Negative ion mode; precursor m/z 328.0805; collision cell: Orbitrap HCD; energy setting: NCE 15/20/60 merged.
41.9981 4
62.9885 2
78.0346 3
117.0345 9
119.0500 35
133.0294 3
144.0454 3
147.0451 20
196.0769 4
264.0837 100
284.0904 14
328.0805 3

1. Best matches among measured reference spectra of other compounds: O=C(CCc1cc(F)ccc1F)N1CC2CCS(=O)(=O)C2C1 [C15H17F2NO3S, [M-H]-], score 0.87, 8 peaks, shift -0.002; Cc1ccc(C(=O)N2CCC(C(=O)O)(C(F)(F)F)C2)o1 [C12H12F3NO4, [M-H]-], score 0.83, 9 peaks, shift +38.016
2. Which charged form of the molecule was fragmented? [M-H]-
3. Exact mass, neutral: 329.0875
4. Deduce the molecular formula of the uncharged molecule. C15H14F3NO4
5. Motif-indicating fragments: 41.9981 = cyanate
6. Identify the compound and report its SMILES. C1N(C(=O)C2COc3ccccc32)CCC1(C(=O)O)C(F)(F)F
